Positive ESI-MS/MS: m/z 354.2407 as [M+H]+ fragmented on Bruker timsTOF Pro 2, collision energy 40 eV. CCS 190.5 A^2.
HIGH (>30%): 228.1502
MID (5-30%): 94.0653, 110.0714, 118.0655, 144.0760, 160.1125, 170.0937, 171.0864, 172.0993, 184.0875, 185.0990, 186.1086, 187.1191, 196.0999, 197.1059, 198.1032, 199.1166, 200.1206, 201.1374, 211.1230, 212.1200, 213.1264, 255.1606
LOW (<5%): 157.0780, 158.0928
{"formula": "C19H27N7", "smiles": "CCCc1c(NCc2nnnn2C(C)(C)C)cnn1-c1ccccc1C"}
